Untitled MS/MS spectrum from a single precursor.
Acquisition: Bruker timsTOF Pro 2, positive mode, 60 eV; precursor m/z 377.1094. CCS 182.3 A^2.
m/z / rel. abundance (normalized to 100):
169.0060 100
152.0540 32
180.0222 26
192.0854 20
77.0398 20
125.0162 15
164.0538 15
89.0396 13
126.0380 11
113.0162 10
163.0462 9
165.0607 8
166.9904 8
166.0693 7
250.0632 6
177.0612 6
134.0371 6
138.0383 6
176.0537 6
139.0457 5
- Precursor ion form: [M+H]+
- MolecularFormula: C19H21ClN2O2S
- Which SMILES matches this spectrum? O=C(O)c1cccc(Cl)c1CN1CCC(c2nc3c(s2)CCC3)CC1
- What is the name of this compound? 3-chloro-2-[(4-{4H,5H,6H-cyclopenta[d][1,3]thiazol-2-yl}piperidin-1-yl)methyl]benzoic acid
